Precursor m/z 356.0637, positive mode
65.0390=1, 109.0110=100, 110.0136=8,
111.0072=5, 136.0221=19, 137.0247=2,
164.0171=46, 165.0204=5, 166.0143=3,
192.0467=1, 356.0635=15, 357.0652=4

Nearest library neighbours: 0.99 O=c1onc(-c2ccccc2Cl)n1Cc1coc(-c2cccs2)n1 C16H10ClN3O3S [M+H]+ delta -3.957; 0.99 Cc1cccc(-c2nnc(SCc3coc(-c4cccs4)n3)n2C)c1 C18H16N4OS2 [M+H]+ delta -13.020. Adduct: [M+H]+. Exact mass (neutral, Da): 355.0562. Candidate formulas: C16H13N5OS2 (+0.8 ppm), C15H17NO5S2 (+4.5 ppm), C13H19Cl2NO6 (-7.1 ppm), C9H20Cl2FN3O4S (+8.1 ppm); 122 CHNOPSFCl formulas within 10 ppm. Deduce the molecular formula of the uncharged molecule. C16H13N5OS2. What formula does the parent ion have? C16H14N5OS2+. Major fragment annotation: 164.0171 C8H6NOS+, 136.0221 C7H6NS+. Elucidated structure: Cn1c(SCc2coc(-c3cccs3)n2)nnc1-c1ccncc1. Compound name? 4-[4-methyl-5-({[2-(thiophen-2-yl)-1,3-oxazol-4-yl]methyl}sulfanyl)-4H-1,2,4-triazol-3-yl]pyridine. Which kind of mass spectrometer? Bruker timsTOF Pro 2. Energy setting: stepped 20/40/60 eV. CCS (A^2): 182.2.
